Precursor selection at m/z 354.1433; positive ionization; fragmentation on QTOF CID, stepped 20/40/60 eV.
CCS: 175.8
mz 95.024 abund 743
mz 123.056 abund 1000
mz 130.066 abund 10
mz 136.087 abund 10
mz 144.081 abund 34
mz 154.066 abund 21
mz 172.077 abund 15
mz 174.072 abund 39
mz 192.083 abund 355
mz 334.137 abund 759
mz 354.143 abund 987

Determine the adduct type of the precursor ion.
[M+H]+
Possible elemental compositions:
C17H18F3N3O2 (+2.6 ppm), C12H19ClF3N7 (+5.0 ppm), C18H24ClNO4 (-9.5 ppm); 66 CHNOPSFCl formulas within 10 ppm
Chemical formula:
C17H18F3N3O2
Looking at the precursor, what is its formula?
C17H19F3N3O2+
Top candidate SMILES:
CCn1cc(C(=O)N2CC(O)CC2c2ccccc2C(F)(F)F)cn1
